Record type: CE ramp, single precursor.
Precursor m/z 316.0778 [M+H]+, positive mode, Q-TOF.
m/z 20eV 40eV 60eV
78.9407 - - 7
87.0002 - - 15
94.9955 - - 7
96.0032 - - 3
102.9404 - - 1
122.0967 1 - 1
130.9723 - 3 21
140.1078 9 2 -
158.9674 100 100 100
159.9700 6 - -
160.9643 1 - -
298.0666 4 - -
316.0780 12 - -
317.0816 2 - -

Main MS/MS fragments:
158.9674 C6H4ClOS+; 130.9723 C5H4ClS+
What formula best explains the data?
C14H18ClNO3S
Assigned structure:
Cc1csc(C(=O)N2CCCCC2CCC(=O)O)c1Cl
